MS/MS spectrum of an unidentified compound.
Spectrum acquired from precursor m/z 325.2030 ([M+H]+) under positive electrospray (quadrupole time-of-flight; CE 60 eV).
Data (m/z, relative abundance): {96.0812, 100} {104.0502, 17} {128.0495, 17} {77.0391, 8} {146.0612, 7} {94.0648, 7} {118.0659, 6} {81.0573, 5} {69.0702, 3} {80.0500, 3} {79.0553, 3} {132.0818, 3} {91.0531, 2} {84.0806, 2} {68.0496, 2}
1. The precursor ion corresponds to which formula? C19H25N4O+
2. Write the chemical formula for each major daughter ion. 128.0495 C9H6N+, 104.0502 C7H6N+, 96.0812 C6H10N+
3. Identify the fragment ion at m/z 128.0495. C9H6N+
4. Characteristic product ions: 77.0391 = phenyl
5. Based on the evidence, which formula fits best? C19H24N4O
6. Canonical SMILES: O=C(CCN1CCCC1Cn1cccn1)N1CCc2ccccc21
